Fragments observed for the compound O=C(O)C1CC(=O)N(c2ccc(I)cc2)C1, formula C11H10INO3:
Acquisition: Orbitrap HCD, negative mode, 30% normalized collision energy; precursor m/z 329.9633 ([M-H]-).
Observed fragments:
mz,intensity,formula
99.0082,100,C4H3O3-
285.9728,50,C10H9INO-
126.9045,28,I-
329.9628,10,C11H9INO3-
299.9520,8,C10H7INO2-
217.9465,7,C6H5IN-
67.0184,3,C4H3O-
55.0184,3,C3H3O-
